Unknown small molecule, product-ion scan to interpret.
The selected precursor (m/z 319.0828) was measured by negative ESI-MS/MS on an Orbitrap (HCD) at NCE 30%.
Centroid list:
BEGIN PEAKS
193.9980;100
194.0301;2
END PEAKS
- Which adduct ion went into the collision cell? [M-H]-
- Monoisotopic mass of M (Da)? 320.0903
- Formula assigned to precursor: C14H15ClF3N2O-
- What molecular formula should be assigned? C14H16ClF3N2O
- What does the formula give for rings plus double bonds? 6
- Which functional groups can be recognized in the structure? urea; benzene ring; trifluoromethyl; aryl chloride
- Structure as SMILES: O=C(Nc1ccc(Cl)c(C(F)(F)F)c1)NC1CCCCC1
